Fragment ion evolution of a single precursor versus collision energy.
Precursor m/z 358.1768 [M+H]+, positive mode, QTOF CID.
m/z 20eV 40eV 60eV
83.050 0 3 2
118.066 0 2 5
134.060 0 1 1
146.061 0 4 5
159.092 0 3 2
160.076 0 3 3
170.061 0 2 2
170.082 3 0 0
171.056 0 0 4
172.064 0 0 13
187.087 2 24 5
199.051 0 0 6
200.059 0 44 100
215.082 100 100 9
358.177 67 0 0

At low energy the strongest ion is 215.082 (C12H11N2O2+), but at high energy 200.059 (C11H8N2O2+) outgrows it.
Fragments: 215.082 C12H11N2O2+; 200.059 C11H8N2O2+; 187.087 C11H11N2O+; 172.064 C10H8N2O+
Formula: C19H23N3O4
Smiles: COc1ccccc1-c1nn(C)cc1C(=O)N1CCOC2(CCOC2)C1
